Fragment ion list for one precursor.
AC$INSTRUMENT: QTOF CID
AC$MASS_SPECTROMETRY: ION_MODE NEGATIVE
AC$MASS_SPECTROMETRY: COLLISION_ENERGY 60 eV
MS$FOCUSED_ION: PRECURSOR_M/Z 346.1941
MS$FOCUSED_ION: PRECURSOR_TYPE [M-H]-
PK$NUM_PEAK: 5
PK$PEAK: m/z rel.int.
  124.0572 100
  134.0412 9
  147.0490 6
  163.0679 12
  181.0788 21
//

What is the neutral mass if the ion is [M-H]-? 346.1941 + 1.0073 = 347.2014 Da.
Even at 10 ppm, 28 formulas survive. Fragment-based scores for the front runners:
C19H26FN3O2 +1.4 ppm, 100%
C17H31FNO3P -3.4 ppm, 90%
C12H23F2N9O +5.8 ppm, 100%
C17H25F4N3 +8.4 ppm, 86%
Peak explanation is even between C19H26FN3O2 and C12H23F2N9O. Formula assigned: C19H26FN3O2 (+1.4 ppm, RDBE 8).
Main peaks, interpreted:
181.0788 C9H10FN2O-, loss of C10H15NO
163.0679 C9H8FN2-, loss of C10H17NO2
147.0490 C9H6FN-, loss of C10H19N2O2
134.0412 C8H5FN-, loss of C11H20N2O2
124.0572 C7H7FN-, loss of C12H18N2O2
Hence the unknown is Cc1ccc(F)cc1NC(=O)CNC(=O)NC(C)C1CC2CCC1C2, corresponding to C19H26FN3O2.
Can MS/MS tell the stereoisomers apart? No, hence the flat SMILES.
